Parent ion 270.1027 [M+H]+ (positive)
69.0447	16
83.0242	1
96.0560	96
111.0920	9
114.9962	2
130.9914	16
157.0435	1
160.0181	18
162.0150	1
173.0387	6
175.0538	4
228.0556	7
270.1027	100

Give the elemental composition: C10H15N5O2S. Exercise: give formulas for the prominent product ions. 228.0556 C7H10N5O2S+, 175.0538 C6H11N2O2S+, 173.0387 C6H9N2O2S+, 160.0181 C4H6N3O2S+, 130.9914 C3H3N2O2S+, 111.0920 C6H11N2+, 96.0560 C4H6N3+, 69.0447 C3H5N2+. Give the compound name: N-(1-methyl-1H-pyrazol-5-yl)-1-(propan-2-yl)-1H-pyrazole-4-sulfonamide. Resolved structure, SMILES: CC(C)n1cc(S(=O)(=O)Nc2ccnn2C)cn1. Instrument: Bruker timsTOF Pro 2. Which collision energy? 20/40/60 eV combined. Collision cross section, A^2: 163.5.
